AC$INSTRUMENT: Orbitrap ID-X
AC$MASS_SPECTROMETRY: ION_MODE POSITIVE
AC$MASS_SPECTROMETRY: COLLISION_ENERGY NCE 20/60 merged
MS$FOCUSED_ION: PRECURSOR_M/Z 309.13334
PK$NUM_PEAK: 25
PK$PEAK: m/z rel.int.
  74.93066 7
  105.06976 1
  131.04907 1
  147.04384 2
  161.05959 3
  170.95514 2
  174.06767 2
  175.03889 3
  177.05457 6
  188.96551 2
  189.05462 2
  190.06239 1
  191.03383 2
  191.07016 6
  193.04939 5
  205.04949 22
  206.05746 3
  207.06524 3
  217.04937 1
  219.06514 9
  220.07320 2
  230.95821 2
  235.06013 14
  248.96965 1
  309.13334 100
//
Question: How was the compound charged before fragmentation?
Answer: [M+H]+
Question: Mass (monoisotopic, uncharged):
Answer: 308.1260
Question: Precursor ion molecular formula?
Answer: C16H21O6+
Question: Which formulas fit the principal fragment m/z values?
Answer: 235.06013 C12H11O5+, 219.06514 C12H11O4+, 207.06524 C11H11O4+, 205.04949 C11H9O4+, 193.04939 C10H9O4+, 191.07016 C11H11O3+, 177.05457 C10H9O3+, 175.03889 C10H7O3+
Question: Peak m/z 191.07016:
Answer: C11H11O3+
Question: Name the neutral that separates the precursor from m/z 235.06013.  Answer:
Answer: C4H10O
Question: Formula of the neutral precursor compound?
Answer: C16H20O6
Question: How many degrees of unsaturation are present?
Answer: 7
Question: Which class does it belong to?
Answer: Phenylpropanoids and polyketides / Coumarins and derivatives
Question: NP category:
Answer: Shikimates and Phenylpropanoids > Coumarins > Simple coumarins
Question: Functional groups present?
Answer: alcohol, methoxy, benzene ring
Question: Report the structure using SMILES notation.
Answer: COc1cc2oc(=O)ccc2c(OC)c1CC(O)C(C)(C)O
Question: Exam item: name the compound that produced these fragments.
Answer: Ent-toddalolactone
Question: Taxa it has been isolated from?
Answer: Toddalia asiatica
